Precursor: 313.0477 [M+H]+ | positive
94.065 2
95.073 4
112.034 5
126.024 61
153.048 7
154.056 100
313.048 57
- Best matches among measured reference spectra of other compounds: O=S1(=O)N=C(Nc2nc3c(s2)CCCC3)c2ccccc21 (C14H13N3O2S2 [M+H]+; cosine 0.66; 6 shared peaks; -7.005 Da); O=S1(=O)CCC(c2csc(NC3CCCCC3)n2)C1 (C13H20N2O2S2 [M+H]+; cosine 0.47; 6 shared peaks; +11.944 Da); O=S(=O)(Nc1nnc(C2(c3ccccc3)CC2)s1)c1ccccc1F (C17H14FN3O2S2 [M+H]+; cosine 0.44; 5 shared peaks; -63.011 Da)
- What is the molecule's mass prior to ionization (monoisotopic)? 312.0402
- Which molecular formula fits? C13H13FN2O2S2
- What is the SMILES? O=S(=O)(Nc1nc2c(s1)CCCC2)c1ccc(F)cc1
- What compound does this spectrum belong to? 4-fluoro-N-(4,5,6,7-tetrahydro-1,3-benzothiazol-2-yl)benzenesulfonamide
- Instrument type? Orbitrap ID-X
- CE: NCE 20/30/60 merged
